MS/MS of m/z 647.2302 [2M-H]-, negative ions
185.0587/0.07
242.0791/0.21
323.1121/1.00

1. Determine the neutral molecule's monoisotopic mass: 324.1198
2. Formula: C15H15F3N4O
3. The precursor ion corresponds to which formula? C30H29F6N8O2-
4. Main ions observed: 323.1121 C15H14F3N4O-, 185.0587 C10H8F3-
5. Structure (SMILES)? c1(C2CC2C(=O)N(C)Cc2nnc[nH]2)cccc(C(F)(F)F)c1
6. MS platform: Bruker timsTOF Pro 2
7. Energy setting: stepped 20/40/60 eV
8. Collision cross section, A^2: 229.8
